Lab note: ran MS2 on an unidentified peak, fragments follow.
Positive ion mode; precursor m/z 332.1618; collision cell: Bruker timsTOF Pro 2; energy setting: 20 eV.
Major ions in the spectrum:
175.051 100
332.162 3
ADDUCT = [M+H]+
FORMULA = C17H21N3O4
GROUPS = ester, amide, methoxy, pyridine, piperidine, pyrazole
NAME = ethyl (3R)-1-{4-methoxypyrazolo[1,5-a]pyridine-3-carbonyl}piperidine-3-carboxylate
SMILES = CCOC(=O)C1CCCN(C(=O)c2cnn3cccc(OC)c23)C1
